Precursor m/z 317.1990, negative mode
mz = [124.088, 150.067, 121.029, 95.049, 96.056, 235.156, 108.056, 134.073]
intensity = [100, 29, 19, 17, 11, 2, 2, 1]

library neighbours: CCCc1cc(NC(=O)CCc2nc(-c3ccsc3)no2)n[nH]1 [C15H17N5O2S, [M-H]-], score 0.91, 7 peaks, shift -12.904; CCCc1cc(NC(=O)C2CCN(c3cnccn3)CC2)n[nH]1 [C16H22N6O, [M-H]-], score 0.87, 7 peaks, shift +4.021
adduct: [M-H]-
neutral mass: 318.2056
candidate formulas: C17H26N4O2 (+2.2 ppm), C15H31N2O3P (-3.0 ppm), C16H30O6 (+6.4 ppm), C14H30N4O2S (-8.4 ppm); 14 CHNOPSFCl formulas within 10 ppm
formula: C17H26N4O2
fragments: 150.067 C7H8N3O-, 124.088 C6H10N3-, 121.029 C7H5O2-
rdbe: 7
name: 1-(2-methylcyclopropanecarbonyl)-N-(5-propyl-1H-pyrazol-3-yl)piperidine-2-carboxamide
smiles: CCCc1cc(NC(=O)C2CCCCN2C(=O)C2CC2C)n[nH]1
instrument: Bruker timsTOF Pro 2
collision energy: 60 eV
ccs: 186.0
